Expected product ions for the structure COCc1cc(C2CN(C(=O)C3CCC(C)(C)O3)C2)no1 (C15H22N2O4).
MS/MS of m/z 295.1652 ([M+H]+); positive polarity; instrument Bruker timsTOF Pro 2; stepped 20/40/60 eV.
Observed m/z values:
(77.0390,42)
(79.0546,223) (C6H7+)
(80.0497,52) (C5H6N+)
(81.0703,885) (C6H9+)
(82.0292,34) (C4H4NO+)
(99.0812,433) (C6H11O+)
(109.0657,62) (C7H9O+)
(140.0714,217) (C7H10NO2+)
(169.0980,999) (C8H13N2O2+)
(195.0769,36) (C9H11N2O3+)
(277.1547,150) (C15H21N2O3+)
(295.1653,606) (C15H23N2O4+)
Ion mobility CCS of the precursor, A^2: 173.4
